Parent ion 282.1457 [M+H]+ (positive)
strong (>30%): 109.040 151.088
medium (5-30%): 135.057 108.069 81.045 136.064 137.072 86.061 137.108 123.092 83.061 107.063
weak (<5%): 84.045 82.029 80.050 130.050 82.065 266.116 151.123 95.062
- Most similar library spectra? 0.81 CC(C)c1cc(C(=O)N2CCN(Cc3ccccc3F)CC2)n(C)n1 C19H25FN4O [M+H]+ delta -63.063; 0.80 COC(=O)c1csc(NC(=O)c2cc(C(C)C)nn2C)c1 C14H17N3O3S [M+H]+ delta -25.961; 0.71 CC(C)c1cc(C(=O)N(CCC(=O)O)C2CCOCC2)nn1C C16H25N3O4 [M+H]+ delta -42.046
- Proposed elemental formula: C13H19N3O4
- Major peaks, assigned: 151.088 C8H11N2O+; 135.057 C7H7N2O+; 109.040 C5H5N2O+; 108.069 C6H8N2+; 81.045 C4H5N2+
- Rings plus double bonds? 6
- Canonical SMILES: CC(C)c1cc(C(=O)N2CCOC(C(=O)O)C2)n(C)n1
- Instrument: Bruker timsTOF Pro 2
- CE: 60 eV
